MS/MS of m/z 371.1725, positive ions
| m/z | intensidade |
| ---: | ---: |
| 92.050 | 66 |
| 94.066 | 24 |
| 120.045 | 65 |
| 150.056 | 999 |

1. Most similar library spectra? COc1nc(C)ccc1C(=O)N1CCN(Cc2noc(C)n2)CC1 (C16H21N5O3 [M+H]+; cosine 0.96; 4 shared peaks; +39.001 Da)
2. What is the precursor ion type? [M+H]+
3. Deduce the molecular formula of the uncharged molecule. C19H22N4O4
4. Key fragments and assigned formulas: 150.056 C8H8NO2+; 120.045 C7H6NO+; 92.050 C6H6N+
5. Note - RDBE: 11
6. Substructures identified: amide; methoxy; pyridine; pyrrolidine
7. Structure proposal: COc1nc(C)ccc1C(=O)N1CC2CC1C2c1ocnc1C(=O)N(C)C
8. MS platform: Bruker timsTOF Pro 2
9. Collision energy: 40 eV
10. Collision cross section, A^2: 183.8
